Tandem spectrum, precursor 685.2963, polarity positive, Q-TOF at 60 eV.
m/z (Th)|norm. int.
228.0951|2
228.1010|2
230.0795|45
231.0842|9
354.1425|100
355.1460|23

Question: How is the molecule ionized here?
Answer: [2M+Na]+
Question: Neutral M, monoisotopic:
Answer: 331.1532
Question: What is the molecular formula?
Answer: C17H21N3O4
Question: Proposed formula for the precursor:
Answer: C34H42N6NaO8+
Question: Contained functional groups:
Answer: amide, alcohol, piperidine, furan
Question: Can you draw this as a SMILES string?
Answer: Cc1cc(C(=O)N2CCCC(O)(Cc3nc(C4CC4)no3)C2)co1
